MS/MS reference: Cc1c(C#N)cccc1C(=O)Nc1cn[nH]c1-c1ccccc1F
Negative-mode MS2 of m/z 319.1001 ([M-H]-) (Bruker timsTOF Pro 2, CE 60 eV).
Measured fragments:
INTENSE (30-100%) at m/z 116.050 [C8H6N-] 120.025 141.045 [C9H5N2-].
MODERATE (5-30%) at m/z 90.035 95.030 [C6H4F-] 102.035 [C7H4N-] 117.033 [C8H5O-] 118.028 126.035 [C9H4N-] 155.048 165.046 166.040 [C10H4N3-] 183.044 [C10H5N3O-] 241.078 256.088 [C17H10N3-] 269.071 270.091 [C17H10N4-].
FAINT (0-5%) at m/z 139.030 [C9H3N2-] 140.049 253.068.
